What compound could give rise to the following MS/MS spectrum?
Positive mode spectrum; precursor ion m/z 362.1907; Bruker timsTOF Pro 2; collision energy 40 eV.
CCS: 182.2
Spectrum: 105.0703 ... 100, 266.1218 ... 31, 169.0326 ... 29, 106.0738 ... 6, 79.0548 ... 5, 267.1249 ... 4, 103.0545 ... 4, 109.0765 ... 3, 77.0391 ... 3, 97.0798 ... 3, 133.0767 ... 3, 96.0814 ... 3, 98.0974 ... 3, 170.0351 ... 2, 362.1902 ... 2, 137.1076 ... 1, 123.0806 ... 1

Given [M+H]+, one obtains M = 362.1907 - 1.0073 = 361.1834 Da.
Mass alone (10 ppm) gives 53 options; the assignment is C19H27N3O2S, error +2.8 ppm, RDBE 8.
Fragments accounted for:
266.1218 C14H20NO2S+, loss of C5H8N2
169.0326 C8H9O2S+, loss of C11H19N3
109.0765 C6H9N2+, loss of C13H19NO2S
105.0703 C8H9+, loss of C11H19N3O2S
103.0545 C8H7+, loss of C11H21N3O2S
79.0548 C6H7+, loss of C13H21N3O2S
77.0391 C6H5+, loss of C13H23N3O2S; phenyl
Cleaved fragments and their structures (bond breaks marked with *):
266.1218 *CC1CCN(S(=O)(=O)c2ccc(C)cc2C)CC1
169.0326 *S(=O)(=O)c1ccc(C)cc1C
109.0765 *Cn1nc(C)cc1C
105.0703 *c1ccc(C)cc1C
Solution: 4-[(3,5-dimethyl-1H-pyrazol-1-yl)methyl]-1-(2,4-dimethylbenzenesulfonyl)piperidine (C19H27N3O2S), SMILES Cc1ccc(S(=O)(=O)N2CCC(Cn3nc(C)cc3C)CC2)c(C)c1.
